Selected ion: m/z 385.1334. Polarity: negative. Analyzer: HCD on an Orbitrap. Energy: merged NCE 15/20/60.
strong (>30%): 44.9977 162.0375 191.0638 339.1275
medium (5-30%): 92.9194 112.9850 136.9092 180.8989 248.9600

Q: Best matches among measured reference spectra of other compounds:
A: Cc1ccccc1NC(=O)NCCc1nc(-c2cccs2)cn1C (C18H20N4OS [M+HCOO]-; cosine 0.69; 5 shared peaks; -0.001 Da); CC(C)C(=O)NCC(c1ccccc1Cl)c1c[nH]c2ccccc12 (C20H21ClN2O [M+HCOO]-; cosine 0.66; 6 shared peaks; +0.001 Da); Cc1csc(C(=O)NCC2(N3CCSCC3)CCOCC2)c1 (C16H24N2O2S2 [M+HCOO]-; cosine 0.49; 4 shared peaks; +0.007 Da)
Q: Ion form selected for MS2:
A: [M+HCOO]-
Q: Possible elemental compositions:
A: C18H20N4OS (-1.7 ppm), C12H19F3N4O4 (-1.9 ppm), C12H23Cl2FN6 (+2.0 ppm), C15H26F2O2S2 (+2.8 ppm), C10H19ClF2N8O (+4.0 ppm); 28 CHNOPSFCl formulas within 5 ppm
Q: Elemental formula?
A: C18H20N4OS
Q: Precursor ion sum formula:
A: C19H21N4O3S-
Q: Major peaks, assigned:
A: 339.1275 C18H19N4OS-, 162.0375 C9H8NS-
Q: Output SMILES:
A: c1(C)ccc(C)c2nc(N(C)CC(=O)NCc3cccnc3)sc12
